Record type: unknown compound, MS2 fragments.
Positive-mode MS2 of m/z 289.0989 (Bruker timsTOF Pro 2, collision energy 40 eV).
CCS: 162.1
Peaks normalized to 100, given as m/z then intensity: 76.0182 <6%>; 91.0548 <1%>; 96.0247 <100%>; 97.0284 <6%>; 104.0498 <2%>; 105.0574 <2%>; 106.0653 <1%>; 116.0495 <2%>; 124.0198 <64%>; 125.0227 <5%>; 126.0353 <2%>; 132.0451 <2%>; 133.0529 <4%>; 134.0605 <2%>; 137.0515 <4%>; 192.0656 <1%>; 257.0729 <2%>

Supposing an [M+H]+ ion, M works out to 289.0989 - 1.0073 = 288.0916 Da.
47 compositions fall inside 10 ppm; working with C15H13FN2O3 (+2.1 ppm; RDBE 10).
Going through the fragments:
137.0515 C7H6FN2+, loss of C8H8O3
124.0198 C6H3FNO+, loss of C9H11NO2
96.0247 C5H3FN+, loss of C10H11NO3
76.0182 C5H2N+, loss of C10H12FNO3
With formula C15H13FN2O3, the structure that explains the spectrum is COC(=O)c1ccccc1N(C)C(=O)c1cncc(F)c1.
